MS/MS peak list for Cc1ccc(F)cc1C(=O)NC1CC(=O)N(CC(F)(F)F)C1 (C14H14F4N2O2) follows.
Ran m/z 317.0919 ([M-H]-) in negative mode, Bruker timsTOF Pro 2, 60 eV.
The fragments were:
<mass>114.0351 89.0404 109.0455 134.0397 96.0259 109.0492 124.0190 109.0420 124.0223 176.0533 124.0247</mass>
<ab>100 38 31 21 14 11 7 5 5 3 2</ab>
<label>"C8H4N-" "" "C7H6F-" "C8H5FN-" "" "" "" "" "" "C7H8F2NO2-" ""</label>
